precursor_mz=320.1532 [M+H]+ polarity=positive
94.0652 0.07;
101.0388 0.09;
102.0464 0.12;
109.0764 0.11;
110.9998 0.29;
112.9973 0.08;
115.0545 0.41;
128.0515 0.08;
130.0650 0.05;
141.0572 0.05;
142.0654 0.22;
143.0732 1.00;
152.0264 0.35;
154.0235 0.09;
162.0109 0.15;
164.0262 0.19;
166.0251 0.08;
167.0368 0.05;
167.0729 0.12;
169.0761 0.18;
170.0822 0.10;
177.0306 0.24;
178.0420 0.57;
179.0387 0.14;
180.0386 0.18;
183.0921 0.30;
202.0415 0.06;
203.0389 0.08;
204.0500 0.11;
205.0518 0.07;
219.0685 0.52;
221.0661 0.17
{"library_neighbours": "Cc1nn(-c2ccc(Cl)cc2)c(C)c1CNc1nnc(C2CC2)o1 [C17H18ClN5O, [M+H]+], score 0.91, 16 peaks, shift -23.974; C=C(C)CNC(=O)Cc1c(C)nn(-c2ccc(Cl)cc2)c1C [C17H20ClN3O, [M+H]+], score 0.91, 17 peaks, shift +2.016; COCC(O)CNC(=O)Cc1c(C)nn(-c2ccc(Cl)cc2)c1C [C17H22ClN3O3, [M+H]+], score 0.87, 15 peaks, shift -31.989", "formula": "C17H22ClN3O", "precursor_ion": "C17H23ClN3O+", "rdbe": "8", "smiles": "Cc1nn(-c2ccc(Cl)cc2)c(C)c1CC(=O)NCC(C)C", "instrument": "Bruker timsTOF Pro 2", "collision_energy": "60 eV", "ccs": "185.1"}
